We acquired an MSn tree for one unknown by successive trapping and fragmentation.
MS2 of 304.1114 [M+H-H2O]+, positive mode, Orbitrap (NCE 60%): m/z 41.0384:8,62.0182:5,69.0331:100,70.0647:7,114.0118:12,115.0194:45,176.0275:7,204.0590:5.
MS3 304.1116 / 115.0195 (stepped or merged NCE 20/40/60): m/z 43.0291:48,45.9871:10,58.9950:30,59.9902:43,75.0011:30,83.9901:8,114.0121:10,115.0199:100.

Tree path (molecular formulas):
C15H18N3O2S+, minus C12H13O2 gives C3H5N3S+
formula	C15H19N3O3S
name	N-({2-[(2,6-dimethylphenoxy)acetyl]hydrazino}carbothioyl)cyclopropanecarboxamide
smiles	Cc1cccc(C)c1OCC(=O)NNC(=S)NC(=O)C1CC1
